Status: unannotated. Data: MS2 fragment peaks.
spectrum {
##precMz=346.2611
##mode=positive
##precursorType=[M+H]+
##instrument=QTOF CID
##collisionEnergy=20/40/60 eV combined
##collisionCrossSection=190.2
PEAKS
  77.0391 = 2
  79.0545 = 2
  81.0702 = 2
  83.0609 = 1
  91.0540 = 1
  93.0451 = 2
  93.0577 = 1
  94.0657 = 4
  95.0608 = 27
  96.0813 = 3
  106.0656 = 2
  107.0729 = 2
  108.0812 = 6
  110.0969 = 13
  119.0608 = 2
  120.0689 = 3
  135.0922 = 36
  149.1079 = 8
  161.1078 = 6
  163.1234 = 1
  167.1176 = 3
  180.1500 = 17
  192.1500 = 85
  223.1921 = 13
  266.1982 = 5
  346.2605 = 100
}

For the [M+H]+ case the neutral comes to 346.2611 - 1.0073 = 345.2538 Da.
Against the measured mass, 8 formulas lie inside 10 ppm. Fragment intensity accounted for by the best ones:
C16H32FN5O2 -0.5 ppm, 37%
C17H36N3O2P -2.0 ppm, 33%
C19H31N5O +2.8 ppm, 98%
C19H39NS2 +4.1 ppm, 9%
C16H35N5OS -7.0 ppm, 37%
best_formula=C19H31N5O ppm_error=+2.8 rdbe=7
My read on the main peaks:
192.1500 C11H18N3+, loss of C8H14N2O
180.1500 C10H18N3+, loss of C9H14N2O
135.0922 C8H11N2+, loss of C11H21N3O
110.0969 C7H12N+, loss of C12H20N4O
95.0608 C5H7N2+, loss of C14H25N3O
Pieces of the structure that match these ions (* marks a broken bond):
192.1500 *CC1CCCN(C)C1c1cnn(C)c1
180.1500 *C1CCCN(C)C1c1cnn(C)c1
110.0969 *CC1CCCN(C)C1*
95.0608 *C(*)c1cnn(C)c1
Everything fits CN(CC1CCCN(C)C1c1cnn(C)c1)C(=O)NC1C=CCCC1, a C19H31N5O molecule.
